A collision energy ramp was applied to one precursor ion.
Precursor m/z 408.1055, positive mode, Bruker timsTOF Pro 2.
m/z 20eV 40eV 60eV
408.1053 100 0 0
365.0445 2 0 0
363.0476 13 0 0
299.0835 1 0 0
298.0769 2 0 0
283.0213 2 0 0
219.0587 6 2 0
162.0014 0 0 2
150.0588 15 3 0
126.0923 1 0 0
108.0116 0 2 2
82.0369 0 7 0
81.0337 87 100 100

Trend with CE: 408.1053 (C18H22N3O4S2+) dominant early, 81.0337 (C5H5O+) dominant late.
Question: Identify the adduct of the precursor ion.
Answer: [M+H]+
Question: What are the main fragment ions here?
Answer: 363.0476 C16H15N2O4S2+, 150.0588 C5H12NO2S+, 81.0337 C5H5O+
Question: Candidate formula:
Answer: C18H21N3O4S2
Question: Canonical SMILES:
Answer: CN(C)S(=O)(=O)CCCSc1nc2ccccc2c(=O)n1Cc1ccco1
